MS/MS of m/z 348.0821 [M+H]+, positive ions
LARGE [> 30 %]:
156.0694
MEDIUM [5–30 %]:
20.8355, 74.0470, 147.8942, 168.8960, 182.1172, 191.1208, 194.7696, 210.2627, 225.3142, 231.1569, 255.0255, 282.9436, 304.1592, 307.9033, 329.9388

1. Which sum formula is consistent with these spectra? C16H14FN3O3S
2. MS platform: Bruker timsTOF Pro 2
3. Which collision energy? 40 eV
4. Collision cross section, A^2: 249.1
